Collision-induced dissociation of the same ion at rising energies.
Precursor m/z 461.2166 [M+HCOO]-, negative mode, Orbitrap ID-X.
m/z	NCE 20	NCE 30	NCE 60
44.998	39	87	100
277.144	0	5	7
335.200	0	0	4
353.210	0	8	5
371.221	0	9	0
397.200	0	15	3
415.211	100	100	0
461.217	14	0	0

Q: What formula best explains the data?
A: C24H32O6
Q: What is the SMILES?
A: CC12CCC(O)CC1CCC1C2C(O)C(=O)C2(C)C(c3ccc(=O)oc3)CCC12O
Q: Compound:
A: Arenobufagin
Q: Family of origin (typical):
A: Bufonidae
